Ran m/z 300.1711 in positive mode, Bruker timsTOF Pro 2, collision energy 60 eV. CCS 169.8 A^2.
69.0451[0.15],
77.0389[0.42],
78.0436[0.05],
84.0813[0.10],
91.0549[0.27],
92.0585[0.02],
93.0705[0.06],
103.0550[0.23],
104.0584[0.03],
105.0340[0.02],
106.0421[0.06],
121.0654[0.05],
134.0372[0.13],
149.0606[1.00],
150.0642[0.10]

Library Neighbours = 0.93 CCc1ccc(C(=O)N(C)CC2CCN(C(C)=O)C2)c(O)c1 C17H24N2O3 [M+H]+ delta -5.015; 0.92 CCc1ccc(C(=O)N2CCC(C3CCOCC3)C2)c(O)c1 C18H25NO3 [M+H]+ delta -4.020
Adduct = [M+H]+
Neutral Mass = 299.1634
Formula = C17H21N3O2
Diagnostic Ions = 105.0340 = benzoyl; 91.0549 = benzyl/tropylium; 84.0813 = tetrahydropyridinium (piperidine type); 77.0389 = phenyl
Smiles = c1cncn1C1CCN(C(=O)c2ccc(CC)cc2O)CC1
